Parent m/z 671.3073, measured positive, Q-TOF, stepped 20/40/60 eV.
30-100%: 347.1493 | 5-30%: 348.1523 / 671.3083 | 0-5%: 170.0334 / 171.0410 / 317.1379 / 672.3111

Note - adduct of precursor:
[2M+Na]+
Give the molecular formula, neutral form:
C18H20N4O2
Any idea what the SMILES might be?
O=c1cc(CN2CCCOC(c3ccccc3)C2)[nH]c2ccnn12
